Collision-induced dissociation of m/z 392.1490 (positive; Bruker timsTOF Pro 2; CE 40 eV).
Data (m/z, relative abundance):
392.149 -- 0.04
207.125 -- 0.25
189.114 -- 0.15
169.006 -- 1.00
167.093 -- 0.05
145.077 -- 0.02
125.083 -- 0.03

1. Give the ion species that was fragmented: [M+H]+
2. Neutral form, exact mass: 391.1411
3. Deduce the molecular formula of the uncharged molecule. C18H22ClN5O3
4. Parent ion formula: C18H23ClN5O3+
5. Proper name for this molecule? 2-chloro-N-{[(2R,4R)-4-hydroxy-1-[6-(methylamino)pyrimidin-4-yl]pyrrolidin-2-yl]methyl}-4-methoxybenzamide
6. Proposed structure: CNc1cc(N2CC(O)CC2CNC(=O)c2ccc(OC)cc2Cl)ncn1
